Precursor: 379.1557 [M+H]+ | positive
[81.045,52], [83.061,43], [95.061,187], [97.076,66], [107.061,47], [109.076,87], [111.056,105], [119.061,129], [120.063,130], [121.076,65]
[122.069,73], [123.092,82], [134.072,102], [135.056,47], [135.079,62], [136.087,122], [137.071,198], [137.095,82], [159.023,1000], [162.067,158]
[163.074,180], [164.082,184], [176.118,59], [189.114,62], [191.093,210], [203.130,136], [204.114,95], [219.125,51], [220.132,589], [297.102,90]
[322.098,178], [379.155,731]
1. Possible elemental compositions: C16H22N6O3S (+2.7 ppm), C22H23N2O2P (-3.4 ppm), C12H22N6O8 (-3.9 ppm), C12H26F3N4O2PS (+4.8 ppm); 113 CHNOPSFCl formulas within 10 ppm
2. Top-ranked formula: C16H22N6O3S
3. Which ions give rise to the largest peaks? 191.093 C9H11N4O+; 137.071 C7H9N2O+; 95.061 C5H7N2+
4. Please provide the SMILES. Cc1c(S(=O)(=O)NC2CC(=O)N(C3CC3)C2c2ccnn2C)cnn1C
5. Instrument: Bruker timsTOF Pro 2
6. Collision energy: 20/40/60 eV combined
7. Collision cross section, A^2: 190.5
